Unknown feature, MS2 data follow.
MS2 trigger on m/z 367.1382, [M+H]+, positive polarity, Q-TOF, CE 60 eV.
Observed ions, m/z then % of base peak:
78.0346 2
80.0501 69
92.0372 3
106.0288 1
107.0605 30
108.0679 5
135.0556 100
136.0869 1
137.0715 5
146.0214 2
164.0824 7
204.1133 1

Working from [M+H]+: M = 367.1382 - 1.0073 = 366.1309 Da.
Taking C17H17F3N4O2 from the 101 candidates at 10 ppm (+1.5 ppm error, RDBE 10).
Given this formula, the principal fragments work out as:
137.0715 C7H9N2O+, loss of C10H9F3N2O
135.0556 C7H7N2O+, loss of C10H11F3N2O
108.0679 C6H8N2+, loss of C11H10F3N2O2
107.0605 C6H7N2+, loss of C11H11F3N2O2
Parts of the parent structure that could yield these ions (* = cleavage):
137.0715 *C(=O)c1ccc(NC)nc1
135.0556 *C(=O)c1ccc(NC)nc1
108.0679 *c1ccc(NC)nc1
107.0605 *c1ccc(NC)nc1
We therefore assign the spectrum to CNc1ccc(C(=O)N2CCC(Oc3ccc(C(F)(F)F)cn3)C2)cn1, a compound of formula C17H17F3N4O2.
